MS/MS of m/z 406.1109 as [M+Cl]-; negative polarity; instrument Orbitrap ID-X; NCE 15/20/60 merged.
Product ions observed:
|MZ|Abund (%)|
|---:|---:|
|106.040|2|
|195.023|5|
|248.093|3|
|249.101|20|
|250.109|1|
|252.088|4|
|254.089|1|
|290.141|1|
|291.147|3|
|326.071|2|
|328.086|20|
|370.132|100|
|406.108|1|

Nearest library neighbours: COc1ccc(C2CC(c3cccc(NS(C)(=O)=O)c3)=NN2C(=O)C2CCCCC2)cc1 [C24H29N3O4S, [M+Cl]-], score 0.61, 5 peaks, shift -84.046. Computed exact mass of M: 371.1416. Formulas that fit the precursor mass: C18H21N5O2S (-0.3 ppm), C10H23ClFN9OS (-1.0 ppm), C16H23FN3O4P (+1.3 ppm), C13H24F2N3O5P (-1.8 ppm), C11H23F5N3O3P (+4.8 ppm); 38 CHNOPSFCl formulas within 5 ppm. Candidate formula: C18H21N5O2S. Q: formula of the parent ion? C18H21ClN5O2S-. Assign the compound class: Benzenesulfonyl compounds. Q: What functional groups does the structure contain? sulfone; aniline nitrogen; benzene ring; imidazole; pyrimidine. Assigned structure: Cc1ncc(-c2ccnc(Nc3ccc(S(C)(=O)=O)cc3)n2)n1C(C)C.
